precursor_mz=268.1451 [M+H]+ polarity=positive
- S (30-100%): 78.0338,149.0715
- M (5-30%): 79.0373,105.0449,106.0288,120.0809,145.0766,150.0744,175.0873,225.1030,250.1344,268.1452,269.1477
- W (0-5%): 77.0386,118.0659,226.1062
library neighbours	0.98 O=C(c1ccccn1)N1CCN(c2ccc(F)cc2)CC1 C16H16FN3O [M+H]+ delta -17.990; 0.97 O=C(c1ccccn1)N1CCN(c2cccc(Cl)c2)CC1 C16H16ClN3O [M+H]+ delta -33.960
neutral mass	267.1372
formula	C16H17N3O
diagnostic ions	77.0386 = phenyl
groups	amide, aniline nitrogen, benzene ring, pyridine, piperazine
smiles	O=C(c1ccccn1)N1CCN(c2ccccc2)CC1
name	1-phenyl-4-(pyridine-2-carbonyl)piperazine
instrument	Bruker timsTOF Pro 2
collision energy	20/40/60 eV combined
ccs	159.7
